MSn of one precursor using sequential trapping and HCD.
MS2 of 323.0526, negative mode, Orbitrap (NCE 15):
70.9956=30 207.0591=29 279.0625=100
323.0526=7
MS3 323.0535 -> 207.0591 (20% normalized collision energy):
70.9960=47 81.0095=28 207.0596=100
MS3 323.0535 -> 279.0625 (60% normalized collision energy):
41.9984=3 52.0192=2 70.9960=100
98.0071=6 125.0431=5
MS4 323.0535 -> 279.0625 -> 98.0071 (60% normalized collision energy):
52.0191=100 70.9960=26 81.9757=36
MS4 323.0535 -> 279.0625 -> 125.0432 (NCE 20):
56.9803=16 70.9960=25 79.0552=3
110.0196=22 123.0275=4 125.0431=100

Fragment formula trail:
C14H15N2O3S2- -(CO2)-> C13H15N2OS2- -(C9H11NOS)-> C4H4NS-
C14H15N2O3S2- -(CO2)-> C13H15N2OS2- -(C6H6N2OS)-> C7H9S-
Q: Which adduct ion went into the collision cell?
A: [M-H]-
Q: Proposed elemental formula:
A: C14H16N2O3S2
Q: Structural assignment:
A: CCc1sc(C(=O)NCc2nc(C)c(C(=O)O)s2)cc1C
